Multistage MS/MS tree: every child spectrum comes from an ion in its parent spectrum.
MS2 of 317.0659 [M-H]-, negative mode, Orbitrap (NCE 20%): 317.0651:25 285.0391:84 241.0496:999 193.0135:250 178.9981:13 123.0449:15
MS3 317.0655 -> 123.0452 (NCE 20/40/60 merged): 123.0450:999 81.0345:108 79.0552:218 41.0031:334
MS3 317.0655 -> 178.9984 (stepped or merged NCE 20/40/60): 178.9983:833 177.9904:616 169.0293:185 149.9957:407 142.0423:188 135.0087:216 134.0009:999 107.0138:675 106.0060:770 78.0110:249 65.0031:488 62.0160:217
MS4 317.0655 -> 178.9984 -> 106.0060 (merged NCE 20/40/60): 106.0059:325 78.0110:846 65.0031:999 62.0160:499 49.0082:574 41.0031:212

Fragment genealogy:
C16H13O7- -(C9H6O5)-> C7H7O2-
C16H13O7- -(C8H10O2)-> C8H3O5- -(C2HO3)-> C6H2O2-
{"formula": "C16H14O7", "np_class": "Polyketides / Aromatic polyketides / Benzophenones", "smiles": "C(=O)(c1c(O)cc(C)cc1O)c1c(O)cc(O)cc1C(=O)OC", "name": "methyl 2-(2,6-dihydroxy-4-methylbenzoyl)-3,5-dihydroxybenzoate", "reported_from": "Aspergillus wentii"}
